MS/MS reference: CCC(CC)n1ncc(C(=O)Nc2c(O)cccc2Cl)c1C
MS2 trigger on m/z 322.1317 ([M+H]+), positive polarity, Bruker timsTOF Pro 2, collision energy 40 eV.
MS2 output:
low [below 5%]: 179.1183 [C10H15N2O+]. mid [5-30%]: 83.0604 [C4H7N2+]	142.0064 [C6H5ClNO+]	194.0012	252.0539 [C11H11ClN3O2+]. high [above 30% of base peak]: 109.0400 [C5H5N2O+].
